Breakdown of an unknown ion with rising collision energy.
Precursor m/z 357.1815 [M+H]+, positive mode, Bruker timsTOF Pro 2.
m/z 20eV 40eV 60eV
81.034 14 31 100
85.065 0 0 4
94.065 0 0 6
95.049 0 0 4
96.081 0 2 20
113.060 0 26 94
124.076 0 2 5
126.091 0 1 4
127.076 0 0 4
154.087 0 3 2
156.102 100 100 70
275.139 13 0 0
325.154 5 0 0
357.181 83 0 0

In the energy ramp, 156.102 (C8H14NO2+) starts as the base peak and 81.034 (C5H5O+) ends as it.
Question: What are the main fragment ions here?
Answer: 275.139 C15H19N2O3+, 156.102 C8H14NO2+, 113.060 C6H9O2+, 96.081 C6H10N+, 81.034 C5H5O+
Question: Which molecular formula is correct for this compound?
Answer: C20H24N2O4
Question: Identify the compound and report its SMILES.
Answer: C1CC(C(=O)OC)CCN1CC(=O)N(Cc1ccco1)c1ccccc1
